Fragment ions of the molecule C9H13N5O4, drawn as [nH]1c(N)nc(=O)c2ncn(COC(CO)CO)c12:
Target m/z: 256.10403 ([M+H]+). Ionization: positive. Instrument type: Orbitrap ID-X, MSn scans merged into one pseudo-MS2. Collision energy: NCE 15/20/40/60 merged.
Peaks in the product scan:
[43.02908, 0.084]; [55.02903, 0.124]; [80.02423, 0.063]; [110.03484, 0.173]; [128.04542, 0.053]; [135.03012, 0.261]; [152.05666, 1.000]; [153.04068, 0.297]
